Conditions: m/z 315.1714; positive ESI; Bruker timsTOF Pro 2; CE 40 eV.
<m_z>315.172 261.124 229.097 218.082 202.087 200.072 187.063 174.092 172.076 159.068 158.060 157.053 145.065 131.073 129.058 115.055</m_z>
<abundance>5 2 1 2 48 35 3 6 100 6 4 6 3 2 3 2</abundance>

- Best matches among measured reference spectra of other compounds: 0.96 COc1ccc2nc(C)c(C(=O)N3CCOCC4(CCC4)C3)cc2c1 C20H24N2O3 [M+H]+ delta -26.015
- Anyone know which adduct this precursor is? [M+H]+
- Neutral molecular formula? C18H22N2O3
- Main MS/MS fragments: 202.087 C12H12NO2+; 200.072 C12H10NO2+; 172.076 C11H10NO+
- Substructure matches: amide, alcohol, methoxy, benzene ring, pyridine
- SMILES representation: COc1ccc2nc(C)c(C(=O)N(CCO)CC3CC3)cc2c1
- Proper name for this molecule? N-(cyclopropylmethyl)-N-(2-hydroxyethyl)-6-methoxy-2-methylquinoline-3-carboxamide
